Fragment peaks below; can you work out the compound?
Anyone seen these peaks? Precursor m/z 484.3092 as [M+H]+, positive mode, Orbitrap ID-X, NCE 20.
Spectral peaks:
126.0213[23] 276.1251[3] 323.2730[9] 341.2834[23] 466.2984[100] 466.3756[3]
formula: C26H45NO5S
smiles: CC(CCC(=O)NCCS(=O)(=O)O)C1CCC2C3CCC4CC(O)CCC4(C)C3CCC12C
name: Taurolithocholic acid
reported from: Homo sapiens
